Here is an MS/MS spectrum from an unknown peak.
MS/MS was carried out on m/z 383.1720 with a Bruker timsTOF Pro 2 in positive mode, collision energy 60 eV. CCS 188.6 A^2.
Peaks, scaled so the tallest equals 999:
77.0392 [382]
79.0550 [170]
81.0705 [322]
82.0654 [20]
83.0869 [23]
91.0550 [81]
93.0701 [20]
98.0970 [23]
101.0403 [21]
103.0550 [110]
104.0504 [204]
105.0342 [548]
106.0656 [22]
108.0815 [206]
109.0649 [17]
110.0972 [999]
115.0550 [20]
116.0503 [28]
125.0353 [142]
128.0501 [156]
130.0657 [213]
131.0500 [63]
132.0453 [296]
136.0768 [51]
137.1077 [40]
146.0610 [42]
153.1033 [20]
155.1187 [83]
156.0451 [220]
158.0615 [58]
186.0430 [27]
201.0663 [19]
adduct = [M+H]+
formula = C20H22N4O4
smiles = Cc1noc(-c2ccccc2)c1NC(=O)N1CC(=O)NC(=O)C12CCCCC2
